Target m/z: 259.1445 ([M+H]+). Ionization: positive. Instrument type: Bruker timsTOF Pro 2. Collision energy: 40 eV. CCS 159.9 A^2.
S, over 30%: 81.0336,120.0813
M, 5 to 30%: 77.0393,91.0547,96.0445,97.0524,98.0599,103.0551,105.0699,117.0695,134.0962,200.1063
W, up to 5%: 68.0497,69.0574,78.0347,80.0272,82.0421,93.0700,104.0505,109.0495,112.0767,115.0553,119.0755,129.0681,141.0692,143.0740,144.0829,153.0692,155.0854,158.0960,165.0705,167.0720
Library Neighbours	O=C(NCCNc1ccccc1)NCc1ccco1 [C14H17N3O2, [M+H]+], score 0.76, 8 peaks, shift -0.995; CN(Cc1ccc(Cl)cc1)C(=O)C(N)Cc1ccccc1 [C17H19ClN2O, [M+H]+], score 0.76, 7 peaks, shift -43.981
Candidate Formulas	C6H20FN6O2P (+1.1 ppm), C15H18N2O2 (+1.5 ppm), C10H21F3N2S (-2.1 ppm), C12H22ClF3 (+3.9 ppm); 13 CHNOPSFCl formulas within 10 ppm
Formula	C15H18N2O2
Fragments	120.0813 C8H10N+, 91.0547 C7H7+, 81.0336 C5H5O+
Rdbe	8
Smiles	CN(Cc1ccco1)C(=O)C(N)Cc1ccccc1
Name	(2S)-2-amino-N-[(furan-2-yl)methyl]-N-methyl-3-phenylpropanamide
